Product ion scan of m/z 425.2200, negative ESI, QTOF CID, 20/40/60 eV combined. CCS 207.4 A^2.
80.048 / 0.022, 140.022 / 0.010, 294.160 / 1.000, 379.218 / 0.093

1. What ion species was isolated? [M+HCOO]-
2. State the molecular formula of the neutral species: C22H28N4O2
3. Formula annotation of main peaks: 379.218 C22H27N4O2-, 294.160 C18H20N3O-
4. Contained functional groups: amide, urea, benzene ring, pyridine, piperidine
5. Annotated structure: CC(C)NC(=O)N1CCC(C(=O)NC(c2ccccc2)c2ccccn2)CC1
